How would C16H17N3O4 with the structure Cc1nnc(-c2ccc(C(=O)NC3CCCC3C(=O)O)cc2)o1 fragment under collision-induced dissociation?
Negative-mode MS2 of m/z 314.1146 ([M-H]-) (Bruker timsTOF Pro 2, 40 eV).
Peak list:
mz[257.0941] = 68; mz[213.1042] = 60; mz[202.0625] = 874 <C10H8N3O2->; mz[171.0582] = 23 <C10H7N2O->; mz[159.0566] = 1000 <C9H7N2O->
mz[145.0407] = 34 <C8H5N2O->; mz[111.0457] = 230 <C6H7O2->; mz[102.0360] = 287 <C7H4N->
CCS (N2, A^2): 181.6
